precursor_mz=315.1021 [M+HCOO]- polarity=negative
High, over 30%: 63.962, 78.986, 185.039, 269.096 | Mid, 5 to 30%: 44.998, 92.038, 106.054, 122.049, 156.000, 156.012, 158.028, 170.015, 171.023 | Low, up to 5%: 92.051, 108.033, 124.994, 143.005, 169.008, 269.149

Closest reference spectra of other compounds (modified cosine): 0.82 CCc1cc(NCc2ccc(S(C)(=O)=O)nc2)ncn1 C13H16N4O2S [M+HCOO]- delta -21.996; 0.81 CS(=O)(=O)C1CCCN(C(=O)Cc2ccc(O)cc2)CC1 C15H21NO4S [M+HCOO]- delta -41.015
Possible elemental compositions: C12H18N2O3S (+0.3 ppm), C20H14O (-2.1 ppm), C12H16ClFN4 (-3.2 ppm), C7H19ClN6OS (+3.5 ppm), C7H13F3N6O2 (-4.9 ppm); 14 CHNOPSFCl formulas within 5 ppm
Elemental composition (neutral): C12H18N2O3S
Report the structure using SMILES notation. O=S(C)(=O)c1ccc(NCC2(O)CCCC2)nc1
Which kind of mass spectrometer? Orbitrap ID-X, MSn scans merged into one pseudo-MS2
Which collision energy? merged NCE 15/20/40/60
